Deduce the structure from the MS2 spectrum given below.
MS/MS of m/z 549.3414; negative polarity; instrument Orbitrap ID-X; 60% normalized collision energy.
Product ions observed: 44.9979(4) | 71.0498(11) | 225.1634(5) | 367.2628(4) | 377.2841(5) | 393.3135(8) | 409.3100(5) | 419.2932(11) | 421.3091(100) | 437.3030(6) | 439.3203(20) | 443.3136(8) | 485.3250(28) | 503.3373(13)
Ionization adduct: [M+HCOO]-
Which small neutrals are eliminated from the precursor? CH2O2 (formic acid from the adduct) to 503.3373
Suggest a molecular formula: C30H48O6
What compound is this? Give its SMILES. CC1CCC2(C(=O)O)CCC3(C)C(=CCC4C5(C)C(O)C(O)C(O)C(C)(C)C5CCC43C)C2C1(C)O
